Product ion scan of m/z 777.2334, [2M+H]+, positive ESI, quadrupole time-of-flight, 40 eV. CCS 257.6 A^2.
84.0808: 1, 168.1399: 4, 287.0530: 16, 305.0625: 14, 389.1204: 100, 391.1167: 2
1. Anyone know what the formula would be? C16H24N2O5S2
2. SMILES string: Cc1csc(C(=O)O)c1S(=O)(=O)NC1CCN(C(=O)C(C)(C)C)CC1
